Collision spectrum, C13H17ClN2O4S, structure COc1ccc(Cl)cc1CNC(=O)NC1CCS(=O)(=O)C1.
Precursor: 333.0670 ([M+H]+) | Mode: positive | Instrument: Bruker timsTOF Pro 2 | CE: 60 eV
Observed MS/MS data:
{157.0180 2%, 136.0413 5% [C4H10NO2S+], 127.0301 3% [C7H8Cl+], 125.0157 100% [C7H6Cl+], 102.0045 3%, 98.9991 22% [C5H4Cl+], 96.9821 2% [C5H2Cl+], 91.0523 7% [C7H7+], 90.0450 4% [C7H6+], 89.0377 15% [C7H5+]}
CCS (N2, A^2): 174.7
